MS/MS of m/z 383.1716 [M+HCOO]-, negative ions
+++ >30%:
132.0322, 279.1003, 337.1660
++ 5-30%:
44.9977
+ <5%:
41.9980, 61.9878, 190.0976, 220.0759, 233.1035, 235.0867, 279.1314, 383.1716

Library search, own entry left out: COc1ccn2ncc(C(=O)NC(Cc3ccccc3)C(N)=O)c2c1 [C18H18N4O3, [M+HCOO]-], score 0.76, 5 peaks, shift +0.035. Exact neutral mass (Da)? 338.1743. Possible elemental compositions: C19H30OS2 (-1.2 ppm), C18H26O6 (+1.4 ppm), C19H22N4O2 (-2.6 ppm); 20 CHNOPSFCl formulas within 5 ppm. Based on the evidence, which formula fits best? C19H22N4O2. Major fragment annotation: 337.1660 C19H21N4O2-, 132.0322 C7H4N2O-. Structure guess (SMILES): CN(C)Cc1noc2ccc(NC(=O)NCCc3ccccc3)cc12. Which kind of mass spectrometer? Orbitrap ID-X. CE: NCE 15/20/60 merged.
